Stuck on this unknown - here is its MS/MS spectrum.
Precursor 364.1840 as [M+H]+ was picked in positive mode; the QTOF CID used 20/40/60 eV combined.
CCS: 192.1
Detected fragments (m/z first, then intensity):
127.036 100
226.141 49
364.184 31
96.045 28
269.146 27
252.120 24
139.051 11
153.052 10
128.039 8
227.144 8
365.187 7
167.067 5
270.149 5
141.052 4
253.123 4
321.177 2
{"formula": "C19H23F2N3O2", "groups": "urea, benzene ring, piperidine, aryl fluoride", "name": "4-[2-(2,4-difluorophenyl)ethyl]-N-[(5-methyl-1,3-oxazol-4-yl)methyl]piperidine-1-carboxamide", "smiles": "Cc1ocnc1CNC(=O)N1CCC(CCc2ccc(F)cc2F)CC1"}
